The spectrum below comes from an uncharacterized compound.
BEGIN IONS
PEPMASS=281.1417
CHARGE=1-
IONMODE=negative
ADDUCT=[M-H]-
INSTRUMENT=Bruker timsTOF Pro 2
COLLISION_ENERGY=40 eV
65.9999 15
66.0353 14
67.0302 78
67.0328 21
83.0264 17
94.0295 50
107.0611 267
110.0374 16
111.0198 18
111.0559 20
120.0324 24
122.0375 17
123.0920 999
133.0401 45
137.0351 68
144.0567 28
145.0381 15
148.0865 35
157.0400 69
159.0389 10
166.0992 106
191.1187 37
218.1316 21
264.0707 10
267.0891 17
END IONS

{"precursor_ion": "C13H18FN4O2-", "fragments": "123.0920 C7H11N2-; 107.0611 C6H7N2-; 67.0302 C3H3N2-", "formula": "C13H19FN4O2", "smiles": "CC(C)(C)n1cc(C(=O)N2CC(F)CC2C(N)=O)cn1"}
